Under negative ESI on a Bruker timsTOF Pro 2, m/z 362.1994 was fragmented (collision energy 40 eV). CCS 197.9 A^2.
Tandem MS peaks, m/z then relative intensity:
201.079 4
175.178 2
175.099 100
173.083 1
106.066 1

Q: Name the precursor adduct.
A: [M-H]-
Q: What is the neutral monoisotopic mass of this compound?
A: 363.2059
Q: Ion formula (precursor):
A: C21H24N5O-
Q: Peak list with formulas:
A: 201.079 C10H9N4O-; 175.099 C9H11N4-
Q: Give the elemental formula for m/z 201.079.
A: C10H9N4O-
Q: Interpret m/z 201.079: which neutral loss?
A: C11H15N
Q: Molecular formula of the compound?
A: C21H25N5O
Q: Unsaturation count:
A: 12
Q: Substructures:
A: urea; benzene ring; pyridine
Q: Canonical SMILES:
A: CC(C)c1nnc2ccc(NC(=O)N3CCCc4ccccc4CC3)cn12
